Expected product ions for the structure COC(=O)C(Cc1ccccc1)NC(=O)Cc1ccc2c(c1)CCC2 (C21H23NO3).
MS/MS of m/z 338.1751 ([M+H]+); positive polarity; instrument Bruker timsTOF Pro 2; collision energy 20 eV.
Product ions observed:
Peak m/z                 RelativeIntensity (%)    annotation
==========================================================================
180.102                  100                      C10H14NO2+
120.081                  54                       C8H10N+
131.086                  25                       C10H11+
278.155                  19                       C19H20NO+
338.177                  7                        C21H24NO3+
163.077                  4                        C10H11O2+
306.150                  3                        C20H20NO2+
Ion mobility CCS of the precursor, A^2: 176.4
